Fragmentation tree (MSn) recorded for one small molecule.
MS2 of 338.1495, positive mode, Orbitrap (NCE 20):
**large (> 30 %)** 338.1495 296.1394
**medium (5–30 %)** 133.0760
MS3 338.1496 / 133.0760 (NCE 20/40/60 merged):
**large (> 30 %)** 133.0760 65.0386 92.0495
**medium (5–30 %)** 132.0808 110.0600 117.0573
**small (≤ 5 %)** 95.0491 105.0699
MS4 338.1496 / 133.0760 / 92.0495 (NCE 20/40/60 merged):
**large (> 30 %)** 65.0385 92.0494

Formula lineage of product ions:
C19H20N3O3+, minus C11H11NO3 gives C8H9N2+, minus C2H3N gives C6H6N+
adduct: [M+H]+
formula: C19H19N3O3
smiles: CC(=O)N1N=C(c2ccc(N)cc2)c2cc3c(cc2CC1C)OCO3
name: Talampanel
